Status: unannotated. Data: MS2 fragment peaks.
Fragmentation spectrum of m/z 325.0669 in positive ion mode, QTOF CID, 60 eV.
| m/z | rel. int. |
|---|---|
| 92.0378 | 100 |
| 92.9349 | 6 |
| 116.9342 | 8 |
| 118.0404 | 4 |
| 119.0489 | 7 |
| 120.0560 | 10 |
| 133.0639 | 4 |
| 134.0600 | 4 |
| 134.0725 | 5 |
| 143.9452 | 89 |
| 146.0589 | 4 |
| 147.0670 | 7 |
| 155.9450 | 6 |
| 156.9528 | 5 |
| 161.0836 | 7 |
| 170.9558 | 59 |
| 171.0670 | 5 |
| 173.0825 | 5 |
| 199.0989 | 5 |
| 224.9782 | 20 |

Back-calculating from [M+H]+, 325.0669 - 1.0073 yields a neutral mass of 324.0596 Da.
The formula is C13H17BrN4O (+3.2 ppm, RDBE 7).
Identify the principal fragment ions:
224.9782 C7H6BrN4+, loss of C6H12O
171.0670 C9H7N4+, loss of C4H11BrO
161.0836 C8H9N4+, loss of C5H9BrO
147.0670 C7H7N4+, loss of C6H11BrO
120.0560 C6H6N3+, loss of C7H12BrNO
Substructure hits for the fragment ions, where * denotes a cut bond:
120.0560 *c1ccc2nnc(*)n2c1
Compound: COC1(C)CCN(c2nnc3ccc(Br)cn23)CC1; Formula: C13H17BrN4O
